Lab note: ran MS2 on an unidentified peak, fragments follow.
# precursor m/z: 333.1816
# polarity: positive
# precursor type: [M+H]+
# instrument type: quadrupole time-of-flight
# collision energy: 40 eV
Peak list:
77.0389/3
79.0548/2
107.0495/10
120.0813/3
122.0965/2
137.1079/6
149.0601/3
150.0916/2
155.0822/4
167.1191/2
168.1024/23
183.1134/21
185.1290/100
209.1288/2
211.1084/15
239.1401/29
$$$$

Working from [M+H]+: M = 333.1816 - 1.0073 = 332.1743 Da.
Only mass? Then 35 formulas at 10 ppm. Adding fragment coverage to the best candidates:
C11H24N8O2S +0.1 ppm, 100%
C18H24N2O4 +2.2 ppm, 100%
C12H25N6O3P +5.3 ppm, 100%
C11H21FN8O3 +6.8 ppm, 100%
Rather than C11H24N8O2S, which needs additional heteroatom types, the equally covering C18H24N2O4 is selected (+2.2 ppm, RDBE 8).
Identify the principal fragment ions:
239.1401 C12H19N2O3+, loss of C6H6O
211.1084 C10H15N2O3+, loss of C8H10O
185.1290 C9H17N2O2+, loss of C9H8O2
183.1134 C9H15N2O2+, loss of C9H10O2
168.1024 C9H14NO2+, loss of C9H11NO2
137.1079 C8H13N2+, loss of C10H12O4
107.0495 C7H7O+, loss of C11H18N2O3
Substructure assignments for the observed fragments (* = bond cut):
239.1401 *CCC(=O)N1CCC2(CC1)CC(O)CNC2=O
211.1084 *C(=O)N1CCC2(CC1)CC(O)CNC2=O
185.1290 *N1CCC2(CC1)CC(O)CNC2=O
183.1134 *N1CCC2(CC1)CC(O)CNC2=O
Conclusion: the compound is O=C(CCOc1ccccc1)N1CCC2(CC1)CC(O)CNC2=O, formula C18H24N2O4.
